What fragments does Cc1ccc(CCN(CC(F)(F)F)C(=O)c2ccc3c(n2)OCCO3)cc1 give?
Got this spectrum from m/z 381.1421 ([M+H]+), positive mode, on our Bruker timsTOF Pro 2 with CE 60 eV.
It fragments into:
Peak m/z	Relative	assignment
80.013	17	C4H2NO+
91.054	6	C7H7+
117.070	3	C9H9+
119.086	6	C9H11+
136.040	100
CCS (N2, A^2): 175.6
